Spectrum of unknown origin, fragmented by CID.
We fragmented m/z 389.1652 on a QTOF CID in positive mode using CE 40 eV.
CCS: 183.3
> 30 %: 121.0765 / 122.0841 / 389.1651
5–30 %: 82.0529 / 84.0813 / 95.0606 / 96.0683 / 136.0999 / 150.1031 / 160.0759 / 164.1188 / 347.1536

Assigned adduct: [M+H]+. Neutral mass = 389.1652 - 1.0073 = 388.1579 Da.
Only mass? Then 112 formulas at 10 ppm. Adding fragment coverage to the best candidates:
C19H22ClFN6 +0.2 ppm, 100%
C12H24N10OS2 +0.8 ppm, 100%
C27H20N2O +0.9 ppm, 100%
C19H24N4O3S +2.6 ppm, 100%
Tie-break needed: C19H24N4O3S = C27H20N2O on fragment coverage. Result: C19H24N4O3S (+2.6 ppm, RDBE 10).
Formulas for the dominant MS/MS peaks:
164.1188 C9H14N3+, loss of C10H11NO3S
150.1031 C8H12N3+, loss of C11H13NO3S
122.0841 C7H10N2+, loss of C12H15N2O3S
121.0765 C7H9N2+, loss of C12H16N2O3S
82.0529 C4H6N2+, loss of C15H19N2O3S
Fragment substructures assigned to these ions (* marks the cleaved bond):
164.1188 *N(C)CC1CCc2nccn2C1
150.1031 *N(*)CC1CCc2nccn2C1
122.0841 *C1CCc2nccn2C1
121.0765 *C1CCc2nccn2C1
Our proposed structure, CC(=O)N1CCc2ccc(S(=O)(=O)N(C)CC3CCc4nccn4C3)cc21, matches the formula C19H24N4O3S.
